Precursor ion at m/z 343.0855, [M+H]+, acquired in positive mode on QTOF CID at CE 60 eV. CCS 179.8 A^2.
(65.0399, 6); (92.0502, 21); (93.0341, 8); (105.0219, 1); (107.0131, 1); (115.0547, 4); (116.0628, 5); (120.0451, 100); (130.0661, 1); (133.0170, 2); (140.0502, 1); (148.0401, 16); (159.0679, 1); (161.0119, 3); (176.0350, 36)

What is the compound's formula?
C18H15ClN2O3
Key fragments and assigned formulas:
176.0350 C9H6NO3+, 120.0451 C7H6NO+, 92.0502 C6H6N+
Seeing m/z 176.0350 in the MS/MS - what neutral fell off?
C9H10ClN
Connectivity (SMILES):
Cn1c(=O)oc2c(C(=O)N3CCc4c(Cl)cccc4C3)cccc21
